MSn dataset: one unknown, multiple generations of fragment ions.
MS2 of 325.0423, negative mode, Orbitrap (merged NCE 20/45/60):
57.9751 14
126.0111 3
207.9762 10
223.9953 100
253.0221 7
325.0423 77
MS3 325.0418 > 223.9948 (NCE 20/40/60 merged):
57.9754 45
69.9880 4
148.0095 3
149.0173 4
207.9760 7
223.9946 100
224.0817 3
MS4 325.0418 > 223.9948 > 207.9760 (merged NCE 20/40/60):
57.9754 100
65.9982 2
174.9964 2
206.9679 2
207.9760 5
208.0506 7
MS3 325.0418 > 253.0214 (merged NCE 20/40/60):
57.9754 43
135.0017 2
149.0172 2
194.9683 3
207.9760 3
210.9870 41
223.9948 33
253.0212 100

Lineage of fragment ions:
C12H13N4O3S2- -(C4H7NO2)-> C8H6N3OS2- -(H2N)-> C8H4N2OS2-
C12H13N4O3S2- -(C3H4O2)-> C9H9N4OS2-
PRECURSOR_TYPE: [M-H]-
Formula: C12H14N4O3S2
Candidate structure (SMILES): CCOC(=O)N1CCc2c(sc3[nH]c(=S)n(N)c(=O)c23)C1
